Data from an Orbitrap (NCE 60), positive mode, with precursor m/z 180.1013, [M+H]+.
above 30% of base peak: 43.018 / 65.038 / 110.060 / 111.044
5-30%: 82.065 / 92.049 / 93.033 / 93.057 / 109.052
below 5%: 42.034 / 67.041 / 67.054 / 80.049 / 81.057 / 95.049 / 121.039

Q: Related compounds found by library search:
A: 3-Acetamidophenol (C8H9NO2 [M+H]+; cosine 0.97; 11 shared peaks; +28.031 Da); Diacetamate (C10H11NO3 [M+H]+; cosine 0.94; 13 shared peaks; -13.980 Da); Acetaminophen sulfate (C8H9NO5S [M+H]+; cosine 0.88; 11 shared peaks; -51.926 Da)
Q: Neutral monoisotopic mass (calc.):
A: 179.0946
Q: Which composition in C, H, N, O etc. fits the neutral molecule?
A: C10H13NO2
Q: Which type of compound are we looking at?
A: Benzene and substituted derivatives / Anilides
Q: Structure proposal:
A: c1(OCC)ccc(NC(C)=O)cc1
Q: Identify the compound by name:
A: phenacetin
